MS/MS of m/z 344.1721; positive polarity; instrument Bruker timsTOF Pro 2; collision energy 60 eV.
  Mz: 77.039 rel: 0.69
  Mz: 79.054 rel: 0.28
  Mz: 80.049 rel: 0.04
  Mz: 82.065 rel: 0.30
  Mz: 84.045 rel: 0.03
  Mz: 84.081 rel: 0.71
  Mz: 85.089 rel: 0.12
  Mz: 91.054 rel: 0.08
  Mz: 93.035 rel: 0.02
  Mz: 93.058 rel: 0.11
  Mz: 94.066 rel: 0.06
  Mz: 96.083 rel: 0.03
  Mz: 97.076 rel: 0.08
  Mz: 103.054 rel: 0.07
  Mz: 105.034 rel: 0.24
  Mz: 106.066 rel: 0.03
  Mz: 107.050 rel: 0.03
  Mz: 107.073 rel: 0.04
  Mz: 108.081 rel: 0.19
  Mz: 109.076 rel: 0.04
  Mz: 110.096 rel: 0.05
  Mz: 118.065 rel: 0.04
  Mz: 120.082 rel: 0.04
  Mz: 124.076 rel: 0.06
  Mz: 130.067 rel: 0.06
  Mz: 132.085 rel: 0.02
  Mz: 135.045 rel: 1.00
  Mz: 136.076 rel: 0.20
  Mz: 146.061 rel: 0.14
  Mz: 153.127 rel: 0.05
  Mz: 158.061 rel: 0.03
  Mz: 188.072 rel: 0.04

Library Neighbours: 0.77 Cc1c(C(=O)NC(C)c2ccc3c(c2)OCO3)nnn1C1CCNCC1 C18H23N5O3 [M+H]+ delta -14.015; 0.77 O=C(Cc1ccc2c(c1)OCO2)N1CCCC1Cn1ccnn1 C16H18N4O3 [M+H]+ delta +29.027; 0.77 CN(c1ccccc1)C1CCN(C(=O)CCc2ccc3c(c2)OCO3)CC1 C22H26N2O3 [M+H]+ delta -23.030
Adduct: [M+H]+
Neutral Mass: 343.1644
Formula: C17H21N5O3
Name: N-[(1,3-dioxaindan-4-yl)methyl]-5-methyl-1-(piperidin-4-yl)-1H-1,2,3-triazole-4-carboxamide
Smiles: c1(C(=O)NCc2cccc3c2OCO3)nnn(C2CCNCC2)c1C
